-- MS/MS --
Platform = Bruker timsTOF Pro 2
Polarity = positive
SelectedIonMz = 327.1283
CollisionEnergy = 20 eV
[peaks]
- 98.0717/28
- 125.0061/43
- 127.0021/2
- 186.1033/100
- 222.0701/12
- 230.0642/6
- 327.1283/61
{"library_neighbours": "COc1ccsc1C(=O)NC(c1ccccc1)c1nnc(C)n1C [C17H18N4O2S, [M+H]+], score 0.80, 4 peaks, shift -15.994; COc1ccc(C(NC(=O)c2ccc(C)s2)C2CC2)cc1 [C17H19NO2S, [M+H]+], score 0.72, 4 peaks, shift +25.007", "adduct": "[M+H]+", "candidate_formulas": "C17H18N4OS (+2.7 ppm), C15H20FN2O3P (+4.5 ppm), C14H16F2N4O3 (+6.1 ppm); 53 CHNOPSFCl formulas within 10 ppm", "formula": "C17H18N4OS", "fragments": "230.0642 C13H12NOS+, 186.1033 C11H12N3+, 125.0061 C6H5OS+, 98.0717 C4H8N3+", "rdbe": "11", "smiles": "Cc1ccsc1C(=O)NC(c1ccccc1)c1nnc(C)n1C", "name": "N-[(4,5-dimethyl-4H-1,2,4-triazol-3-yl)(phenyl)methyl]-3-methylthiophene-2-carboxamide"}
